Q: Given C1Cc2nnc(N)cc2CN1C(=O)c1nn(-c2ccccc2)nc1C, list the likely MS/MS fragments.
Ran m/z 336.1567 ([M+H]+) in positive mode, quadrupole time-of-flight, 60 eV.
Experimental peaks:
117.045 <999> C7H5N2+, 186.067 <793> C10H8N3O+, 77.039 <549> C6H5+, 103.055 <282>, 90.034 <223> C6H4N+, 134.072 <159> C7H8N3+, 135.067 <109> C6H7N4+, 65.039 <89>, 149.083 <87> C7H9N4+, 130.066 <87>, 89.039 <74>, 122.072 <68> C6H8N3+, 80.050 <53>, 177.077 <52> C8H9N4O+, 105.046 <47> C6H5N2+, 107.061 <40> C6H7N2+, 148.074 <38>, 133.063 <36>, 106.066 <33>
